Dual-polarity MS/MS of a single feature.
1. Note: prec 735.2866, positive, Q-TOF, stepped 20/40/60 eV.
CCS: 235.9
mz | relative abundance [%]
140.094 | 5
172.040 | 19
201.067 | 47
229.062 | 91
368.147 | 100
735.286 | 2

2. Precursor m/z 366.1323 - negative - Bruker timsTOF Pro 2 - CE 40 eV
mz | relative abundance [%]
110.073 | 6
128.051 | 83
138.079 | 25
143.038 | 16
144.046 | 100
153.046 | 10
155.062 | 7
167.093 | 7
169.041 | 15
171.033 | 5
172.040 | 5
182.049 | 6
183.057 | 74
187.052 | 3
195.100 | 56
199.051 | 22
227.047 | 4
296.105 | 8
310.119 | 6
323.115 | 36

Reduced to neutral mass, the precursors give 367.1397 from 735.2866 as [2M+H]+; 367.1396 from 366.1323 as [M-H]-.
FORMULA: C17H17N7O3
FRAGMENTS: from the [M-H]- precursor, 195.100 C7H11N6O-; 183.057 C11H7N2O-; 144.046 C9H6NO-; 138.079 C5H8N5-; 128.051 C9H6N-
SMILES: O=C(NCC(=O)N1CCC(c2nn[nH]n2)C1)c1cnc2ccccc2c1O
